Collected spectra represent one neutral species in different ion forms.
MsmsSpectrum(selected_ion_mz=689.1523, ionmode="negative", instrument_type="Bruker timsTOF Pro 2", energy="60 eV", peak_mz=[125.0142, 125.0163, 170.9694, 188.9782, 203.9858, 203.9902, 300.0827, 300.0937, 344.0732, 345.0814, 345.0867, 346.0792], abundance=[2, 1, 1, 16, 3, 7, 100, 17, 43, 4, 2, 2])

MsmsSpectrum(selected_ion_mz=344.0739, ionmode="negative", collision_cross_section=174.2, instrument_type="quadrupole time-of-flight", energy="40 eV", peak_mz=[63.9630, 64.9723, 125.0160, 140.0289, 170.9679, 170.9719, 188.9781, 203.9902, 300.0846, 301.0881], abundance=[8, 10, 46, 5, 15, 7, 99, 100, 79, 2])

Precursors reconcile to 345.0798 from 689.1523 as [2M-H]-; 345.0812 from 344.0739 as [M-H]-.
{"formula": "C15H20ClNO4S", "fragments": "from the [M-H]- precursor, 300.0846 C14H19ClNO2S-; 203.9902 C7H7ClNO2S-; 188.9781 C7H6ClO2S-; 170.9679 C7H4ClOS-; 125.0160 C7H6Cl-", "smiles": "Cc1ccc(Cl)cc1S(=O)(=O)N1CCCC(CCC(=O)O)C1"}
